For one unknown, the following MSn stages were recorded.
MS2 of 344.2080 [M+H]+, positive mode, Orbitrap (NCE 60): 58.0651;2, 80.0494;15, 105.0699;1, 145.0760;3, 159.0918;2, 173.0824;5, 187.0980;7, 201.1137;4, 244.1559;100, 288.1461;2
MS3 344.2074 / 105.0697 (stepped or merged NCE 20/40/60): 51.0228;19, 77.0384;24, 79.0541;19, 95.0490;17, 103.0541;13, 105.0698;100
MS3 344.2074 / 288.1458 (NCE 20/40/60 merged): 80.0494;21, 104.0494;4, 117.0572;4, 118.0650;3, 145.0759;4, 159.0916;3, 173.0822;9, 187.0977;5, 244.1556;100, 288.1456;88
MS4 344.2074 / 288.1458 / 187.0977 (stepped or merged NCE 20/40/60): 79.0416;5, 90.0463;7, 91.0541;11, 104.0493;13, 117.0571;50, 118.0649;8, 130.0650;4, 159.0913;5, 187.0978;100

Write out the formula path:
C18H26N5O2+, minus C4H8 gives C14H18N5O2+, minus C4H7NO2 gives C10H11N4+
Composition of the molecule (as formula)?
C18H25N5O2
2D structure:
CC(C)(C)OC(=O)N1CCCN(c2cc(-c3ccncc3)[nH]n2)CC1
